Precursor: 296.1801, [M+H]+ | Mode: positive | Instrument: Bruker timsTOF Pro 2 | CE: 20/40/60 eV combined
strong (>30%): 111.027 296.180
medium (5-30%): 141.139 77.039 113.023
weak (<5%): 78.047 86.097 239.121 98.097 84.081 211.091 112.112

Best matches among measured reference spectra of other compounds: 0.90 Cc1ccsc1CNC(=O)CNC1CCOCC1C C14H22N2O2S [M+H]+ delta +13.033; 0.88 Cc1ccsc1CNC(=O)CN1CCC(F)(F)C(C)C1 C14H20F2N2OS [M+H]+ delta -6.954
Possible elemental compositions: C10H20F3N7 (-1.4 ppm), C15H25N3OS (+3.4 ppm), C11H25N3O6 (-5.1 ppm), C12H21N7O2 (-9.7 ppm); 16 CHNOPSFCl formulas within 10 ppm
Molecular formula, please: C15H25N3OS
Assigned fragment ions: 239.121 C12H19N2OS+; 141.139 C8H17N2+; 111.027 C6H7S+; 86.097 C5H12N+; 78.047 C6H6+
Q: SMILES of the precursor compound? Cc1ccc(CNC(=O)CN2CCN(C)C(C)(C)C2)s1
